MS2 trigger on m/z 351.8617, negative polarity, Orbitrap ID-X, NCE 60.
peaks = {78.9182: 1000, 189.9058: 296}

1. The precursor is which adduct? [M-H]-
2. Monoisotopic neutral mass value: 352.8695
3. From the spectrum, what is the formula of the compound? C8H5BrClN3O2S2
4. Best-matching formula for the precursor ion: C8H4BrClN3O2S2-
5. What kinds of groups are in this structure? sulfonamide, pyridine, thiazole, aryl chloride, aryl bromide
6. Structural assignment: O=S(=O)(Nc1nccs1)c1cnc(Cl)c(Br)c1
